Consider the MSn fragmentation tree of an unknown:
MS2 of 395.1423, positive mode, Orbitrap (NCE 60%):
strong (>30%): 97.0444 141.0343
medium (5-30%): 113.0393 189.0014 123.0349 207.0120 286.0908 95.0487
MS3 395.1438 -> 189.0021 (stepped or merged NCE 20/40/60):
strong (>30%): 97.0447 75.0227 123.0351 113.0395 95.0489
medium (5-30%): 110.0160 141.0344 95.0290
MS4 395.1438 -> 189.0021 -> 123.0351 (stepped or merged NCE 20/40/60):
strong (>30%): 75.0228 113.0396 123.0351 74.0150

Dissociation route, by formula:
C19H24FN2O4S+ -(C12H18N2O)-> C7H6FO3S+
Which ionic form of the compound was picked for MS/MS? [M+H]+
Formula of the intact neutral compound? C19H23FN2O4S
Structure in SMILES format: COc1ccc(F)cc1S(=O)(=O)N1CCC(COc2ncccc2C)CC1
